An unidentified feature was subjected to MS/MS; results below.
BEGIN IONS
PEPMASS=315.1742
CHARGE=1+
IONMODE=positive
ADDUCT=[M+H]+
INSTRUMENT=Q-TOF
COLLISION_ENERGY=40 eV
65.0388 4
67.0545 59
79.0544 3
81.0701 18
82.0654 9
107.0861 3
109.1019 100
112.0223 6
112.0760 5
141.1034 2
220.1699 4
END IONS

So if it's [M+H]+, the molecule itself is 315.1742 - 1.0073 = 314.1669 Da.
Within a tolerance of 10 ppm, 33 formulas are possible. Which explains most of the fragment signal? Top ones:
C13H20F2N6O +0.8 ppm, 97%
C15H26N2O3S +1.6 ppm, 98%
C16H19FN6 +4.5 ppm, 93%
C13H23FN6S -6.3 ppm, 96%
C15H23FN2O4 +8.7 ppm, 95%
The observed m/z 112.0223 matches C5H6NS+, which is contained in C15H26N2O3S and absent from C13H20F2N6O.
Assigned: C15H26N2O3S; ppm error +1.6; rings + double bonds 4.
Formulas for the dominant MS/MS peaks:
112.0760 C6H10NO+, loss of C9H17NO2S
112.0223 C5H6NS+, loss of C10H21NO3
109.1019 C8H13+, loss of C7H14N2O3S
107.0861 C8H11+, loss of C7H16N2O3S
82.0654 C5H8N+, loss of C10H19NO3S
81.0701 C6H9+, loss of C9H18N2O3S
79.0544 C6H7+, loss of C9H20N2O3S
67.0545 C5H7+, loss of C10H20N2O3S
65.0388 C5H5+, loss of C10H22N2O3S
Pieces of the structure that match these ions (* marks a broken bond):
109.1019 *CC12CCC(CC1)C2
107.0861 *CC12CCC(CC1)C2
82.0654 *C1CCN(*)CC1
Assigned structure CNC(=O)C1CCN(S(=O)(=O)CC23CCC(CC2)C3)CC1; molecular formula C15H26N2O3S.
